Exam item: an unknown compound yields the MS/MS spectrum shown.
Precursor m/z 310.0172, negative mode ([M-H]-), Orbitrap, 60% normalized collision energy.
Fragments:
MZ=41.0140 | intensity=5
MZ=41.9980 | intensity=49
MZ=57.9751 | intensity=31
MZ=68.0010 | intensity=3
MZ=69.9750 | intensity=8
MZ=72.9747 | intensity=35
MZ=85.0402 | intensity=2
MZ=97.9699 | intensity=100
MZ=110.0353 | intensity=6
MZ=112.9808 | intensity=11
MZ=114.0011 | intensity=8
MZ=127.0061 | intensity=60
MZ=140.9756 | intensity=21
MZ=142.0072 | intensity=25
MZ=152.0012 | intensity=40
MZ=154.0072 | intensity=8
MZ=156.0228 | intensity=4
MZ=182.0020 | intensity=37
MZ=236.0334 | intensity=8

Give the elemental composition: C11H10ClN5O2S
Give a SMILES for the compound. c1nc(NC(=O)CSc2nc(=O)c(C)n[nH]2)ccc1Cl
